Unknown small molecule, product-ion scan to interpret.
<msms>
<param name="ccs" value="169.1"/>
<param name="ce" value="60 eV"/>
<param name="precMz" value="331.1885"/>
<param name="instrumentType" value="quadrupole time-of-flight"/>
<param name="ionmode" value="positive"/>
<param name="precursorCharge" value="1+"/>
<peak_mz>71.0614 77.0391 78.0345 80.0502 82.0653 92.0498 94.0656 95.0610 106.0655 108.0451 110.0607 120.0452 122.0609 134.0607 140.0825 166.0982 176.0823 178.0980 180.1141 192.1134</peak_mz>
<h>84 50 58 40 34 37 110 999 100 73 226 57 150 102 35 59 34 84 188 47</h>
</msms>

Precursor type [M+H]+; M(neutral) = 331.1885 - 1.0073 = 330.1812 Da.
Formula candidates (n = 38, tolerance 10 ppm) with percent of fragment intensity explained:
C13H23FN6O3 -1.0 ppm, 99%
C16H22N6O2 +2.4 ppm, 100%
C14H27N4O3P -2.6 ppm, 99%
Result: C16H22N6O2 (+2.4 ppm, RDBE 9). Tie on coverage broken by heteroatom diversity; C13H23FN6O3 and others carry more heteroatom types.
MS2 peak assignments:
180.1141 C9H14N3O+, loss of C7H9N3O
178.0980 C9H12N3O+, loss of C7H11N3O
134.0607 C8H8NO+, loss of C8H15N5O
110.0607 C6H8NO+, loss of C10H15N5O
108.0451 C6H6NO+, loss of C10H17N5O
95.0610 C5H7N2+, loss of C11H16N4O2
94.0656 C6H8N+, loss of C10H15N5O2
Which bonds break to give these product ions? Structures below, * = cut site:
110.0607 *CC(=O)N1CCC(*)C1
108.0451 *CC(=O)N1CCC(*)C1
95.0610 *Cn1ccc(C)n1
Verdict: 1-{3-[2-(dimethylamino)-6-hydroxypyrimidin-4-yl]pyrrolidin-1-yl}-2-(3-methyl-1H-pyrazol-1-yl)ethan-1-one, formula C16H22N6O2, SMILES Cc1ccn(CC(=O)N2CCC(c3cc(O)nc(N(C)C)n3)C2)n1.
